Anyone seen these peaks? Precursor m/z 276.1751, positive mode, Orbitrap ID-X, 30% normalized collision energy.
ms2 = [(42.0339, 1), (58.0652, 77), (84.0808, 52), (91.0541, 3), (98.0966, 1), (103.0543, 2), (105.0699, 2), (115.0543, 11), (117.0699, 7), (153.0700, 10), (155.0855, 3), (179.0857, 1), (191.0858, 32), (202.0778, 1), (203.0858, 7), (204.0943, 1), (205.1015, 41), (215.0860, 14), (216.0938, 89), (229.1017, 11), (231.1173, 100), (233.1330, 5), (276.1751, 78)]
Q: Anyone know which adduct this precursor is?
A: [M+H]+
Q: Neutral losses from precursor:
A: C2H7N (dimethylamine or ethylamine) to 231.1173
Q: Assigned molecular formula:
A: C20H21N
Q: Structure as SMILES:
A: CN(C)CCC=C1c2ccccc2C=Cc2ccccc21
Q: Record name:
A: cyclobenzaprine
